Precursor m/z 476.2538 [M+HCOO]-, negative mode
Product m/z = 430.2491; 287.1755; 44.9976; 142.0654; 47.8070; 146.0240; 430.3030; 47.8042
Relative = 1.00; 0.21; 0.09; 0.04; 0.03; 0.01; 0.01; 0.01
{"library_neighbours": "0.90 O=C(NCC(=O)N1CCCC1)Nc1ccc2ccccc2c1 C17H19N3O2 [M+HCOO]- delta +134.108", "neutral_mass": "431.2573", "candidate_formulas": "C16H35F2N5O6 (+0.1 ppm), C20H38N3O5P (+1.6 ppm), C17H36F3N5O2S (+3.3 ppm), C27H33N3O2 (-3.9 ppm), C20H38F4NO2P (-4.7 ppm); 31 CHNOPSFCl formulas within 5 ppm", "formula": "C27H33N3O2", "neutral_losses": "CH2O2 (formic acid from the adduct) to 430.2491", "groups": "amide, lactam, benzene ring, indole", "smiles": "CC(C)CCNC(=O)C1(C)CCc2ccccc2C(=O)N1CCc1c[nH]c2ccccc12", "instrument": "Orbitrap ID-X", "collision_energy": "NCE 20%"}
